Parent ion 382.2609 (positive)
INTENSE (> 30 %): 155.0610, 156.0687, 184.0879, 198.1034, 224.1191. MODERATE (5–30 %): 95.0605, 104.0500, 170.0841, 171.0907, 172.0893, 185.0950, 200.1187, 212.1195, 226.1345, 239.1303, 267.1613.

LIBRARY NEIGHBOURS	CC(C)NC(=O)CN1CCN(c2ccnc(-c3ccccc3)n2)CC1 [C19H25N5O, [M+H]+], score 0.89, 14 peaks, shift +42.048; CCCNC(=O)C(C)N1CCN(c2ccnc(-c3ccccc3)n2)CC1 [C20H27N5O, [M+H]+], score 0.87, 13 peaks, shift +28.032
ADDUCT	[M+H]+
NEUTRAL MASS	381.2529
CANDIDATE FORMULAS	C22H31N5O (+2.0 ppm), C22H36FNOS (+9.1 ppm), C16H36FN5O2S (-9.8 ppm); 24 CHNOPSFCl formulas within 10 ppm
FORMULA	C22H31N5O
FRAGMENTS	267.1613 C16H19N4+; 226.1345 C14H16N3+; 224.1191 C14H14N3+; 212.1195 C13H14N3+; 198.1034 C12H12N3+; 184.0879 C11H10N3+; 156.0687 C10H8N2+; 155.0610 C10H7N2+
SMILES	CCC(C)(C)NC(=O)C(C)N1CCN(c2ccnc(-c3ccccc3)n2)CC1
INSTRUMENT	Bruker timsTOF Pro 2
COLLISION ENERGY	60 eV
CCS	205.5
